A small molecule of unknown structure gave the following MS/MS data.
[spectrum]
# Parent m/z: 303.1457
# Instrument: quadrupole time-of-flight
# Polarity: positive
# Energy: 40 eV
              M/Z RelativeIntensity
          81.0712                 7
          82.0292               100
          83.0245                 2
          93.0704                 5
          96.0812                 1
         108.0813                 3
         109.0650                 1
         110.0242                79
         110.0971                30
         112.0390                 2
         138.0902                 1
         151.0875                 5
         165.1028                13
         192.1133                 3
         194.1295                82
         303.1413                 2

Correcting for [M+H]+, the parent compound comes out at 303.1457 - 1.0073 = 302.1384 Da.
33 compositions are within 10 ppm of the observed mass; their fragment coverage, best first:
C15H18N4O3 +1.8 ppm, 98%
C12H19FN4O4 -2.0 ppm, 98%
C10H19ClN8O +4.6 ppm, 98%
C9H19N8O2P +5.2 ppm, 98%
C12H22N4O3S -9.4 ppm, 98%
Coverage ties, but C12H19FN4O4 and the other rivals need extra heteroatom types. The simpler C15H18N4O3 is right (+1.8 ppm; RDBE 9).
Main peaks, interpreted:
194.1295 C10H16N3O+, loss of C5H3NO2
165.1028 C9H13N2O+, loss of C6H6N2O2
110.0971 C7H12N+, loss of C8H7N3O3
110.0242 C5H4NO2+, loss of C10H15N3O
82.0292 C4H4NO+, loss of C11H15N3O2
For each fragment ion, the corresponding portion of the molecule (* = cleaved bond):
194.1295 *N1CC2CCCC2(c2nc(C)no2)C1
110.0971 *N1CC2CCCC2(*)C1
110.0242 *C(=O)c1conc1C
82.0292 *c1conc1C
The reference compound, Cc1noc(C23CCCC2CN(C(=O)c2conc2C)C3)n1, has the formula C15H18N4O3.
